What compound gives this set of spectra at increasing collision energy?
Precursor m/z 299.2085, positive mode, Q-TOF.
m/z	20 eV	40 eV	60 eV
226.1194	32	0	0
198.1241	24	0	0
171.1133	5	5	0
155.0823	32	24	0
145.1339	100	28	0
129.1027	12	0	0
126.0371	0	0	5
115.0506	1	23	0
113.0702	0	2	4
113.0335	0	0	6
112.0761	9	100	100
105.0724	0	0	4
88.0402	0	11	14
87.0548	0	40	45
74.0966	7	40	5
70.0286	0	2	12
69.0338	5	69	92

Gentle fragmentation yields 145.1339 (C7H17N2O+) as the main ion, while stronger fragmentation makes 112.0761 (C6H10NO+) the main ion.
Question: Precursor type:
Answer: [M+H]+
Question: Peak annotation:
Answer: 226.1194 C10H16N3O3+, 198.1241 C9H16N3O2+, 155.0823 C7H11N2O2+, 145.1339 C7H17N2O+, 129.1027 C6H13N2O+, 115.0506 C4H7N2O2+, 112.0761 C6H10NO+, 87.0548 C3H7N2O+
Question: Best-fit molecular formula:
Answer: C14H26N4O3
Question: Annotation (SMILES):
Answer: CCC(C)NC(=O)C(C)NC(=O)NCCNC(=O)C1CC1
Question: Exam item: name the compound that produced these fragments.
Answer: N-(butan-2-yl)-2-({[2-(cyclopropylformamido)ethyl]carbamoyl}amino)propanamide
